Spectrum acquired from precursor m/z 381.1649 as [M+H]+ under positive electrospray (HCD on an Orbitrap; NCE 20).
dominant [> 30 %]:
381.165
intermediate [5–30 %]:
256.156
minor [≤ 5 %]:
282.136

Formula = C17H19F3N6O
Groups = urea, pyrrolidine, imidazole, trifluoromethyl
Smiles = CCC1CN(C(=O)NCC(F)(F)F)CC1c1cnc2cnc3[nH]ccc3n12
Name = Upadacitinib
